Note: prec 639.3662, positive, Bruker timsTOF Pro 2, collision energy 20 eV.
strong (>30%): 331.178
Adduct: [2M+Na]+
Neutral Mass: 308.1889
Formula: C20H24N2O
